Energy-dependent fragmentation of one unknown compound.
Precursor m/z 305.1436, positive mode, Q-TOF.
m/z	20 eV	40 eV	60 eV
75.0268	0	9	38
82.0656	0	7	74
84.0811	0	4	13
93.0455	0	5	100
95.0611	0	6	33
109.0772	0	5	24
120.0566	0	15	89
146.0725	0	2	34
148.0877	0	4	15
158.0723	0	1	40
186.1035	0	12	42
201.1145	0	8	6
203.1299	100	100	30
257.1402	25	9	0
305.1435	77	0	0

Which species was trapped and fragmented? [M+H]+. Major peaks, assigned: 257.1402 C14H17N4O+; 203.1299 C11H15N4+; 186.1035 C11H12N3+; 158.0723 C9H8N3+; 148.0877 C8H10N3+; 146.0725 C8H8N3+; 120.0566 C6H6N3+; 84.0811 C5H10N+. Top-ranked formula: C15H20N4OS. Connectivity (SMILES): CSCCC(=O)N1CCC(c2nnc3ccccn23)CC1.
